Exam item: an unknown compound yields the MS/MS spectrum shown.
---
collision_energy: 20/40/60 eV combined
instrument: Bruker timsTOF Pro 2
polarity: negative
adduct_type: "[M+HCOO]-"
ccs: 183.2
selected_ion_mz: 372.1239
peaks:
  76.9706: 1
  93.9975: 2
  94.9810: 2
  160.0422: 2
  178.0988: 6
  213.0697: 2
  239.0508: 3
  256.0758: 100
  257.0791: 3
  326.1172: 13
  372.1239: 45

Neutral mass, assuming [M+HCOO]-: 372.1239 - 44.9982 = 327.1257 Da.
Only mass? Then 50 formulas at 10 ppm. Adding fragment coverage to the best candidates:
C14H21N3O4S +1.3 ppm, 100%
C14H19ClFN5O -1.6 ppm, 99%
C13H23ClFNO5 +2.5 ppm, 97%
C12H18FN7OS -6.3 ppm, 98%
C13H24F2NO2PS +7.2 ppm, 100%
Tied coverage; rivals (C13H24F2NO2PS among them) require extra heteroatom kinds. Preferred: C14H21N3O4S, +1.3 ppm, RDBE 6.
Main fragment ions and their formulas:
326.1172 C14H20N3O4S-, loss of formic acid from the adduct (CH2O2)
256.0758 C10H14N3O3S-, loss of C5H8O3
239.0508 C10H11N2O3S-, loss of C5H11NO3
178.0988 C9H12N3O-, loss of C6H10O5S
The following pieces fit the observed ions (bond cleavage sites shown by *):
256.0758 *NC(=O)NCc1cccc(N(C)S(C)(=O)=O)c1
239.0508 *C(=O)NCc1cccc(N(C)S(C)(=O)=O)c1
178.0988 *NC(=O)NCc1cccc(N(*)C)c1
Answer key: 1-{[3-(N-methylmethanesulfonamido)phenyl]methyl}-3-[(1s,3s)-3-hydroxycyclobutyl]urea (C14H21N3O4S); SMILES CN(c1cccc(CNC(=O)NC2CC(O)C2)c1)S(C)(=O)=O
